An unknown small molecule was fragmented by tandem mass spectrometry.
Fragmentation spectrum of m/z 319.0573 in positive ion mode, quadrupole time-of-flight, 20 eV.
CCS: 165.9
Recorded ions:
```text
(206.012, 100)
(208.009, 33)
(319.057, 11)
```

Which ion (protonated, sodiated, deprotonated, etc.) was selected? [M+H]+. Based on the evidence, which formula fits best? C12H10ClF3N4O. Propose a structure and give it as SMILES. CN(CC(F)(F)F)C(=O)c1cnn(-c2cccc(Cl)c2)n1. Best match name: 2-(3-chlorophenyl)-N-methyl-N-(2,2,2-trifluoroethyl)-2H-1,2,3-triazole-4-carboxamide.
